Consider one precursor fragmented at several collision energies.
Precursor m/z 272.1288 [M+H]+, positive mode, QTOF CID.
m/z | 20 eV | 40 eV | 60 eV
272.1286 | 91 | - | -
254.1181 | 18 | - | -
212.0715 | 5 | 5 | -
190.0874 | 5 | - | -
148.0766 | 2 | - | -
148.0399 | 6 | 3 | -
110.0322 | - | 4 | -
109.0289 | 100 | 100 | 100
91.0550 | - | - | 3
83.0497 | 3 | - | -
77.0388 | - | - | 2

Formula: C16H17NO3
Smiles: Cc1ccc(C(=O)Nc2cccc3c2OC(C)(C)C3)o1
